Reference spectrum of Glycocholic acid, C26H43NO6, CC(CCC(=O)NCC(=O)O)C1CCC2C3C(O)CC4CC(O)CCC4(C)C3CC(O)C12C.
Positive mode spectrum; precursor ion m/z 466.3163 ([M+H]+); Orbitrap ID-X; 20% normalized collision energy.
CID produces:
x:76.039 | rel:137 | id:C2H6NO2+; x:158.081 | rel:122 | id:C7H12NO3+; x:213.163 | rel:91 | id:C16H21+; x:227.142 | rel:104 | id:C16H19O+; x:319.242 | rel:200; x:337.252 | rel:625 | id:C24H33O+; x:412.285 | rel:1000 | id:C26H38NO3+; x:430.296 | rel:258 | id:C26H40NO4+
